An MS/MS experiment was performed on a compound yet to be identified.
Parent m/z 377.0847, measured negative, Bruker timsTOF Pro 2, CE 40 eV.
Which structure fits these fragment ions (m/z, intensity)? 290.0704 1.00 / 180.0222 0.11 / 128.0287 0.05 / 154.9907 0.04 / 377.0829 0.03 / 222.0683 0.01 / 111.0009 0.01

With [M-H]- as the ion type, we get M = 377.0847 + 1.0073 = 378.0920.
10 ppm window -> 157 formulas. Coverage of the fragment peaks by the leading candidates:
C10H18F4N6OS2 0.0 ppm, 100%
C12H16F2N6O4S -0.5 ppm, 100%
C17H19ClN4O2S +0.7 ppm, 100%
C16H19N4O3PS +1.1 ppm, 100%
C10H19ClN10S2 -1.1 ppm, 100%
Same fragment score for C17H19ClN4O2S and C10H19ClN10S2; reported formula C17H19ClN4O2S (error +0.7 ppm, RDBE 10).
Given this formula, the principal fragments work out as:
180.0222 C9H7ClNO-, loss of C8H11N3OS
128.0287 C4H6N3S-, loss of C13H12ClNO2
The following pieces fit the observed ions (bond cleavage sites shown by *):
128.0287 *Nc1nnc(CC)s1
Note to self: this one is c1(NC(=O)C2CCCN(C(=O)c3ccc(Cl)cc3)C2)nnc(CC)s1, C17H19ClN4O2S.
